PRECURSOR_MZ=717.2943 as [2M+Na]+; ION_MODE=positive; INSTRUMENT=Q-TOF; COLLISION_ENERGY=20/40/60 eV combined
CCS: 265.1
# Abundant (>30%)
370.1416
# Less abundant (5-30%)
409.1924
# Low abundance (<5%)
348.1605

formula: C22H21NO3
